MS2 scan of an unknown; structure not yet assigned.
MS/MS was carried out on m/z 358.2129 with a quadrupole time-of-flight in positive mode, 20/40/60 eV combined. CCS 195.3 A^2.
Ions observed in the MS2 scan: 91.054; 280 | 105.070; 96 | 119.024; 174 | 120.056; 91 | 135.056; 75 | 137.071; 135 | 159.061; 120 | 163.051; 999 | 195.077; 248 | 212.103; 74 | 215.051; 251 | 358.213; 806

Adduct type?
[M+H]+
Molecular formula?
C20H27N3O3
Connectivity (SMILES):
COCCn1cc(NC(=O)NC(CC(C)C)c2ccccc2)ccc1=O
